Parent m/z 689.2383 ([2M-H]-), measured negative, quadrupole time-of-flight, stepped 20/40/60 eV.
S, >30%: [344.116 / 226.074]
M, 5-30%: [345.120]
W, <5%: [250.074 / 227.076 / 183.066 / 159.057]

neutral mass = 345.1226
formula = C19H15N5O2
rdbe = 15
groups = benzene ring; pyrazole; pyrimidine
smiles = c1(NC2COc3ccccc32)nc2c(cnn2-c2ccccc2)c(=O)[nH]1
